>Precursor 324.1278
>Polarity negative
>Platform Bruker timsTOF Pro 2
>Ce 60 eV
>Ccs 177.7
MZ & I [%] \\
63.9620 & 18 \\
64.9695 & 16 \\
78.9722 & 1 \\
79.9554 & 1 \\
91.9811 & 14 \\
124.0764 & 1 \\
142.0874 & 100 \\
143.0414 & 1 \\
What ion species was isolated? [M-H]-. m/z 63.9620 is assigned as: O2S-. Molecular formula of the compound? C16H23NO4S. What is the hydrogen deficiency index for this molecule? 6. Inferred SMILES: CCc1ccc(CS(=O)(=O)N2CCCC(CC(=O)O)C2)cc1.
